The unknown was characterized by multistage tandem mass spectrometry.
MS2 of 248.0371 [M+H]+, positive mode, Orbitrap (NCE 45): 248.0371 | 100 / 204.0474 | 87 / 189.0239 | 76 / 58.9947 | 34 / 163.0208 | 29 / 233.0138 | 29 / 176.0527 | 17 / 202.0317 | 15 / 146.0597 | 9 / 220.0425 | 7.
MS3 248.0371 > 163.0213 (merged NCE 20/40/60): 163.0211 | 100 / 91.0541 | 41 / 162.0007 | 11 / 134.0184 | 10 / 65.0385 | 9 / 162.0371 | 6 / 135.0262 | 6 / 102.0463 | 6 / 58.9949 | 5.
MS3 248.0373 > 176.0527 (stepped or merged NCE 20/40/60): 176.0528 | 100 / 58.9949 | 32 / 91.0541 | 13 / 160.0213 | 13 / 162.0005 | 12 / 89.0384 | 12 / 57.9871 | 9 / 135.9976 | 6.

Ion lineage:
C12H10NO3S+ -(C2O3)-> C10H10NS+
{"formula": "C12H9NO3S", "smiles": "C(=O)(O)c1cnc(-c2ccc3c(c2)CCO3)s1", "name": "2-(2,3-dihydro-1-benzofuran-5-yl)-1,3-thiazole-5-carboxylic acid"}
